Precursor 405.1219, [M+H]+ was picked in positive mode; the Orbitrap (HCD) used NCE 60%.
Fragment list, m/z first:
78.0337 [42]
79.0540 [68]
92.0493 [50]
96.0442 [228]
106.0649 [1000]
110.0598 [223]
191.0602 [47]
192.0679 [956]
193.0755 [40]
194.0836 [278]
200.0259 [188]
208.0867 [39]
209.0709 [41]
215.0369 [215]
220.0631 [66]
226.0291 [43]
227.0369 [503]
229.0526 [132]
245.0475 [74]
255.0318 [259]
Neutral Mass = 404.1152
Formula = C21H17ClN6O
Rdbe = 16
Smiles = CC(NC(=O)c1nnn(-c2ccccc2Cl)c1-c1ccccn1)c1cccnc1
